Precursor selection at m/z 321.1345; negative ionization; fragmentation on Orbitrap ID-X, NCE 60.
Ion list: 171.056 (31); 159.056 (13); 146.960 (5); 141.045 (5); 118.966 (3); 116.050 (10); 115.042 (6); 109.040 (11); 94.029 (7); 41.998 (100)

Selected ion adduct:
[M-H]-
Best-fit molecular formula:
C18H18N4O2
Any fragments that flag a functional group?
41.998 = cyanate
Annotation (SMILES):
Cc1ccc(=O)n(CC2CN(C(=O)c3ccc4cc[nH]c4c3)C2)n1
Structure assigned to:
2-{[1-(1H-indole-6-carbonyl)azetidin-3-yl]methyl}-6-methyl-2,3-dihydropyridazin-3-one
